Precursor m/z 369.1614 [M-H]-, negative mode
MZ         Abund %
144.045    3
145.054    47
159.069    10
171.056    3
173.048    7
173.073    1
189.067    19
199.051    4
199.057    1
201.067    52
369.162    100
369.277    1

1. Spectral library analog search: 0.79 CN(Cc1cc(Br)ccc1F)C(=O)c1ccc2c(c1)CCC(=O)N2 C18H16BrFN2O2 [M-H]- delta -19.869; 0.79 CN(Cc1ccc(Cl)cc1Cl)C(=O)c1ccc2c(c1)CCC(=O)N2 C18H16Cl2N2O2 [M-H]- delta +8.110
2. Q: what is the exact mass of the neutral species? 370.1681
3. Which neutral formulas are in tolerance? C24H22N2O2 (+1.5 ppm), C14H20F2N8O2 (+2.6 ppm), C18H24F2N2O4 (-4.7 ppm), C15H29F2N2O2PS (+8.5 ppm); 73 CHNOPSFCl formulas within 10 ppm
4. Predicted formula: C24H22N2O2
5. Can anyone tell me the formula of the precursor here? C24H21N2O2-
6. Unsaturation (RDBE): 15
7. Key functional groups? amide, lactam, benzene ring
8. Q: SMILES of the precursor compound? O=C1CCc2cc(C(=O)NCC(c3ccccc3)c3ccccc3)ccc2N1
9. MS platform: Bruker timsTOF Pro 2
10. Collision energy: 20/40/60 eV combined
11. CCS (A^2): 205.3
